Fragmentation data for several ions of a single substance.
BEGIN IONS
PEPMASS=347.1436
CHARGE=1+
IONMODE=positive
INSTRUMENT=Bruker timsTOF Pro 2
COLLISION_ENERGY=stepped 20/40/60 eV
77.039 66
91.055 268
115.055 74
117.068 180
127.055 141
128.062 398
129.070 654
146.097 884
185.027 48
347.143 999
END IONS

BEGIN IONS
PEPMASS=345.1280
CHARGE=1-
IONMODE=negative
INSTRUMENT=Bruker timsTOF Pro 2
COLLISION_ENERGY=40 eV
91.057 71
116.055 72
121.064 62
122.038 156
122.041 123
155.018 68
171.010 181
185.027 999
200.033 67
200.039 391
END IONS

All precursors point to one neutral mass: 346.1363 from 347.1436 as [M+H]+, 346.1353 from 345.1280 as [M-H]-.
What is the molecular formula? C18H22N2O3S. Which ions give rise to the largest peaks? from the [M+H]+ precursor, 146.097 C10H12N+; 129.070 C10H9+; 128.062 C10H8+; 127.055 C10H7+; 91.055 C7H7+. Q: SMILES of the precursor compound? S(=O)(=O)(NC1CNCC1c1ccccc1)c1cc(C)ccc1OC. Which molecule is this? rac-2-methoxy-5-methyl-N-[(3R,4S)-4-phenylpyrrolidin-3-yl]benzene-1-sulfonamide.
